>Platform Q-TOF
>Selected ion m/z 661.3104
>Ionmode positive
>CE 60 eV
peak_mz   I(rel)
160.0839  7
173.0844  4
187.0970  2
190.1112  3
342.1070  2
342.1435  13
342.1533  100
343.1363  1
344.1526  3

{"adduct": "[2M+Na]+", "formula": "C13H20F3N5O", "groups": "amide; tertiary amine; trifluoromethyl", "smiles": "CC(C(=O)NCC(F)(F)F)N(C)Cc1nnc(C2CC2)n1C"}
